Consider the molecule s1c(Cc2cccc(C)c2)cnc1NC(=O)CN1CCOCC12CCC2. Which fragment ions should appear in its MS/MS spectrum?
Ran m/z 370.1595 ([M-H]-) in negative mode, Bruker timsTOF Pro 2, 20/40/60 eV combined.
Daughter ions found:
* 84.0443,6 <C4H6NO->
* 97.9942,15 <C3H2N2S->
* 162.0676,6
* 180.0807,6
* 203.0654,45 <C11H11N2S->
* 208.1086,13
* 247.0732,7
* 342.1236,15
* 370.1586,100 <C20H24N3O2S->
